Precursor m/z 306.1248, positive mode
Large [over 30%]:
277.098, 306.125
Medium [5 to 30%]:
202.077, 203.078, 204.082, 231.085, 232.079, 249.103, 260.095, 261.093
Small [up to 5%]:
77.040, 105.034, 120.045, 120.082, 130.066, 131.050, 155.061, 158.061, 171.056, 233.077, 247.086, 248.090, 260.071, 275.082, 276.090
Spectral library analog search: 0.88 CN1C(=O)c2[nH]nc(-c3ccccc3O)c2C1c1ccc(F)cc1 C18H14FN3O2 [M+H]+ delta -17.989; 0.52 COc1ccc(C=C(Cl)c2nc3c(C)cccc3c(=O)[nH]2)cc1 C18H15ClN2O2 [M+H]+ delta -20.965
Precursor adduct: [M+H]+
Possible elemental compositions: C18H15N3O2 (+3.6 ppm), C10H19N5O4S (+5.7 ppm), C15H19N3O2S (-7.5 ppm); 40 CHNOPSFCl formulas within 10 ppm
So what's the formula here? C18H15N3O2
Which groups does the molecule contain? lactam, phenol, benzene ring, pyrazole
Top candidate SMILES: CN1C(=O)c2[nH]nc(-c3ccccc3O)c2C1c1ccccc1
Record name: 3-(2-hydroxyphenyl)-5-methyl-4-phenyl-1H,4H,5H,6H-pyrrolo[3,4-c]pyrazol-6-one
Instrument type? Bruker timsTOF Pro 2
Energy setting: stepped 20/40/60 eV
